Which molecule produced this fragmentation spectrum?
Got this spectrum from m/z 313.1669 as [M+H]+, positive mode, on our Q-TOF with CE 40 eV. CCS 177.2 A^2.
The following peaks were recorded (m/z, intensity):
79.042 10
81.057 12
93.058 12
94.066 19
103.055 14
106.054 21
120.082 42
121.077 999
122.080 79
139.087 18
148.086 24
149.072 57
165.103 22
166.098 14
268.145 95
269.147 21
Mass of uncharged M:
312.1586
Precursor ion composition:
C17H21N4O2+
For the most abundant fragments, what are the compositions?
268.145 C16H18N3O+, 149.072 C8H9N2O+, 121.077 C7H9N2+
The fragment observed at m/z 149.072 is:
C8H9N2O+
Which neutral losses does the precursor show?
CH3NO (formamide (or NH3 + CO)) to 268.145
State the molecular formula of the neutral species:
C17H20N4O2
Degrees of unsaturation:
10
functional_groups:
amide; aniline nitrogen; benzene ring; pyridine
Any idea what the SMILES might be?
CN(C)c1ccnc(C(=O)NC(C)(C(N)=O)c2ccccc2)c1
Proper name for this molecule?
2-{[4-(dimethylamino)pyridin-2-yl]formamido}-2-phenylpropanamide
